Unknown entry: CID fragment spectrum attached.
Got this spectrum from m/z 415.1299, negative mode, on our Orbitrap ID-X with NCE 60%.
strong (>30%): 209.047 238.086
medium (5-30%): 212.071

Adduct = [M-H]-
Precursor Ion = C24H19N2O5-
Fragments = 212.071 C13H10NO2-
Formula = C24H20N2O5
Rdbe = 16
Groups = amide, lactam, benzene ring
Smiles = CCN1C(=O)c2ccccc2Oc2ccc(C(=O)NCc3ccc4c(c3)OCO4)cc21
Name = N-(1,3-BENZODIOXOL-5-YLMETHYL)-10-ETHYL-11-OXO-10,11-DIHYDRODIBENZO[B,F][1,4]OXAZEPINE-8-CARBOXAMIDE
